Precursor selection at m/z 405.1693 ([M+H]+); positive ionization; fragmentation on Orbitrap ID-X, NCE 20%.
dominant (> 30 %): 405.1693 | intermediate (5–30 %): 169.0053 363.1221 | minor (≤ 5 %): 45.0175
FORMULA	C20H25ClN4O3
GROUPS	amide; methoxy; aniline nitrogen; benzene ring; piperazine; pyrimidine; aryl chloride
SMILES	CCCOc1cc(N2CCN(C(=O)c3cc(Cl)ccc3OC)CC2)nc(C)n1
